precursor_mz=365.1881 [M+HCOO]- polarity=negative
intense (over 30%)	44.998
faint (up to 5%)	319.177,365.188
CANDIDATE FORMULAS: C18H25FN2O2 (-0.3 ppm), C19H29O2P (-1.9 ppm), C13H26ClFN6 (+2.3 ppm), C20H29ClO (-2.5 ppm); 10 CHNOPSFCl formulas within 5 ppm
FORMULA: C18H25FN2O2
PRECURSOR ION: C19H26FN2O4-
SMILES: CC1(C)CC(NC(=O)NCC2(c3ccc(F)cc3)CC2)CCO1
NAME: 1-(2,2-dimethyloxan-4-yl)-3-{[1-(4-fluorophenyl)cyclopropyl]methyl}urea
INSTRUMENT: Orbitrap ID-X
COLLISION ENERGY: NCE 15
